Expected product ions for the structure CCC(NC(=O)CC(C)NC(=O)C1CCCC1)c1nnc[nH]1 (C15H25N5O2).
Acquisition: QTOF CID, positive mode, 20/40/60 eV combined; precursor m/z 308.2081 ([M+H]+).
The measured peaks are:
+++ [>30%]: 110.072 [C5H8N3+] 127.098 [C5H11N4+] 182.118 [C10H16NO2+]
++ [5-30%]: 69.033 [C4H5O+] 69.070 [C5H9+] 82.040 [C3H4N3+] 86.060 [C4H8NO+] 97.065 [C6H9O+] 114.092 [C6H12NO+] 140.107 [C8H14NO+] 169.109 [C7H13N4O+] 195.124 [C9H15N4O+] 212.151 [C9H18N5O+] 308.208 [C15H26N5O2+]
+ [<5%]: 156.139 [C9H18NO+]
Collision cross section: 176.8
